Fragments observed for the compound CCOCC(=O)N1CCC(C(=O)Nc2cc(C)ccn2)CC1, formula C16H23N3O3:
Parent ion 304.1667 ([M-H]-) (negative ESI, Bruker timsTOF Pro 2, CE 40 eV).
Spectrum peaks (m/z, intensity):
# mass/charge  rel_int  Annotation
93.021  100  C5H3NO-
136.077  66  C8H10NO-
121.039  58  C6H5N2O-
108.046  16  C6H6NO-
109.040  14
191.080  14
140.074  14
243.101  13
94.031  12  C5H4NO-
123.055  11  C6H7N2O-
149.034  10
304.166  10  C16H22N3O3-
137.073  10  C7H9N2O-
